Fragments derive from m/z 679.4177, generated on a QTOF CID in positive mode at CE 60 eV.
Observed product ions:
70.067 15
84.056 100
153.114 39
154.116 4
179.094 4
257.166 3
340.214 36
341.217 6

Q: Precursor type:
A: [2M+H]+
Q: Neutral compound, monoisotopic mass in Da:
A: 339.2059
Q: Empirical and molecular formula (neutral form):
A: C19H25N5O
Q: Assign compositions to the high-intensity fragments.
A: 340.214 C19H26N5O+; 257.166 C16H21N2O+; 179.094 C8H11N4O+; 153.114 C7H13N4+; 84.056 C3H6N3+; 70.067 C4H8N+
Q: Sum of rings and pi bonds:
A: 10
Q: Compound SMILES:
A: Cn1cnnc1C1CCCN1C(=O)NCCC1Cc2ccccc2C1
